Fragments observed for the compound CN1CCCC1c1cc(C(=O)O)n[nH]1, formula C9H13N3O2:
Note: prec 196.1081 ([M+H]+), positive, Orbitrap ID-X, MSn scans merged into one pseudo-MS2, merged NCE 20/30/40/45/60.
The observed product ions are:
INTENSE (> 30 %): 147.0552 [C8H7N2O+] 65.0385 [C5H5+] 196.1079 [C9H14N3O2+] 91.0541 165.0658 [C8H9N2O2+]
MODERATE (5–30 %): 53.0021 84.0806 [C5H10N+] 178.0975 [C9H12N3O+]
FAINT (≤ 5 %): 67.0541 [C5H7+] 44.0493 [C2H6N+] 63.0229 41.0386 [C3H5+] 51.0229 [C4H3+] 95.0238 [C4H3N2O+]
